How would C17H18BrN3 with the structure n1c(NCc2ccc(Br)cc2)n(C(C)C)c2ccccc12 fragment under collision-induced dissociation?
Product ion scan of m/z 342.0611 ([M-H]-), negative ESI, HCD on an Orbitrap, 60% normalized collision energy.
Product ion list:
78.918 11 Br-
131.048 100 C7H5N3-
144.056 3 C8H6N3-
300.014 5 C14H11BrN3-
